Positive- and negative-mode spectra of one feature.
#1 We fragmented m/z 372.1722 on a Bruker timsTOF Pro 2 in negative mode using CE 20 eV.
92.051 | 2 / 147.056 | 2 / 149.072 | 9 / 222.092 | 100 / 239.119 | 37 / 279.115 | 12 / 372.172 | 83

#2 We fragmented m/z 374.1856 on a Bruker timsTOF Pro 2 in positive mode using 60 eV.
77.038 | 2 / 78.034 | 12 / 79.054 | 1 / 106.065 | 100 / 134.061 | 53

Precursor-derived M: 373.1795 from 372.1722 as [M-H]-; 373.1783 from 374.1856 as [M+H]+.
Formula: C23H23N3O2
Fragments: from the [M+H]+ precursor, 134.061 C8H8NO+, 106.065 C7H8N+, 78.034 C5H4N+
Smiles: O=C(CCc1ccccn1)NC(Cc1ccccc1)C(=O)Nc1ccccc1
